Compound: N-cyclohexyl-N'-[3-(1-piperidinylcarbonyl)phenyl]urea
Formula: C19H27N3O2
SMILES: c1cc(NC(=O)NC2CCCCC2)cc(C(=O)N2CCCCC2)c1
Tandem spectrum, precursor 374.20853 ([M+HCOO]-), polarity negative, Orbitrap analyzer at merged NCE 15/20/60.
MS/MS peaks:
m_z = [44.99771,175.12325,203.11795,328.20290,374.20926]
rel_int = [100,2,86,96,16]
annotation = ["","C11H15N2-","C12H15N2O-","C19H26N3O2-",""]
